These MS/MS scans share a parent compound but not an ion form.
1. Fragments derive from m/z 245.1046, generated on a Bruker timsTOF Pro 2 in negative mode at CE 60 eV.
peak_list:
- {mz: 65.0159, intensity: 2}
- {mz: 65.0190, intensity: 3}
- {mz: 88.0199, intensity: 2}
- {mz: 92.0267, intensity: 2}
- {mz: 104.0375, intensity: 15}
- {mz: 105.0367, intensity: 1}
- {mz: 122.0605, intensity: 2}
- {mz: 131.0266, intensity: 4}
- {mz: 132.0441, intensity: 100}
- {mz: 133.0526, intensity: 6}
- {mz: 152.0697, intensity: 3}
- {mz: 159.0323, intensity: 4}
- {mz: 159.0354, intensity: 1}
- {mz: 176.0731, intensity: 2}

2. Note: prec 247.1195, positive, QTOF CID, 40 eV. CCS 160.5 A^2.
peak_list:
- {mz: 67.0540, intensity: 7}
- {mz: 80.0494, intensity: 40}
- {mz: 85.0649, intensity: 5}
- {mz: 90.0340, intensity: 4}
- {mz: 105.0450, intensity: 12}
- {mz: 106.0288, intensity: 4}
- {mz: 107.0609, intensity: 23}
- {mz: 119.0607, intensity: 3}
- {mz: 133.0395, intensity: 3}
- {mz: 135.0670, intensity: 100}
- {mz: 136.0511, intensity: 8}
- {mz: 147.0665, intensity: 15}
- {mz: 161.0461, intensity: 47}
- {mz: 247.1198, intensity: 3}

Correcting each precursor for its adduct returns 246.1119 from 245.1046 as [M-H]-, 246.1122 from 247.1195 as [M+H]+.
What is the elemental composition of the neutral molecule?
C12H14N4O2
Write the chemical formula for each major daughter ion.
from the [M+H]+ precursor, 161.0461 C7H5N4O+, 147.0665 C7H7N4+, 135.0670 C6H7N4+, 80.0494 C5H6N+, 67.0540 C5H7+
Tentative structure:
O=C(Nc1ccc2[nH]nnc2c1)C1CCCOC1
